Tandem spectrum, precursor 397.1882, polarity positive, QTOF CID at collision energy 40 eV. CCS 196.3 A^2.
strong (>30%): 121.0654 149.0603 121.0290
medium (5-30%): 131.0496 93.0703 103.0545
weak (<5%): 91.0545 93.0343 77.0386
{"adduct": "[M+H]+", "formula": "C21H24N4O4", "groups": "amide; benzene ring; pyrrolidine", "smiles": "CCCc1nc(-c2noc(C3CCCN3C(=O)c3ccccc3OCC)n2)co1"}
